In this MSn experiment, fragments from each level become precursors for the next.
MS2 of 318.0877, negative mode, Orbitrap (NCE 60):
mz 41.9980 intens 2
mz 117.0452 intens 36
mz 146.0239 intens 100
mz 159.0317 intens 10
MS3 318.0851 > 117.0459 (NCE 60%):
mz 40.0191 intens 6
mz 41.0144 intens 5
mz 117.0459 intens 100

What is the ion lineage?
C18H12N3O3- -(C11H7NO3)-> C7H5N2-
Precursor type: [M-H]-. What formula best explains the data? C18H13N3O3. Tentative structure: CC(C(=O)Nc1ccccc1C#N)N1C(=O)c2ccccc2C1=O.
